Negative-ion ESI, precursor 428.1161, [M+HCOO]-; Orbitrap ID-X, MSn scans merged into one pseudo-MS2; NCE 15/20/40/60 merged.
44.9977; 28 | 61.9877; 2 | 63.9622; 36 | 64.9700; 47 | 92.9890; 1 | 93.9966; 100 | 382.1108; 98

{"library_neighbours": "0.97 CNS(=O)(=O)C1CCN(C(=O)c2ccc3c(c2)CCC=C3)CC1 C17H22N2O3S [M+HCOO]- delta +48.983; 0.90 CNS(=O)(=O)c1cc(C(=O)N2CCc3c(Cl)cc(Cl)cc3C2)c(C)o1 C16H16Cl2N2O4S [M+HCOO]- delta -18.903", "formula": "C16H22ClN5O2S", "rdbe": "8", "smiles": "CNS(=O)(=O)C1CCN(Cc2nnc(-c3ccc(Cl)cc3)n2C)CC1"}
